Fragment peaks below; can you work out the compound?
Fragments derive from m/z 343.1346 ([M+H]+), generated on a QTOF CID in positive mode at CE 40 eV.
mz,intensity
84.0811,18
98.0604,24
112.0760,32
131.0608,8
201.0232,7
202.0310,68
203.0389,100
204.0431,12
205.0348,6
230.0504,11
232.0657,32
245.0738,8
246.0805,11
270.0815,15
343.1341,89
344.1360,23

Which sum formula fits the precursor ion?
C16H19N6OS+
Assign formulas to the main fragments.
232.0657 C10H10N5S+, 203.0389 C9H7N4S+, 112.0760 C6H10NO+
Empirical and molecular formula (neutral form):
C16H18N6OS
Which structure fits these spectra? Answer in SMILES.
CN1CC(N(C)c2ccc3nnc(-c4ccsc4)n3n2)CCC1=O
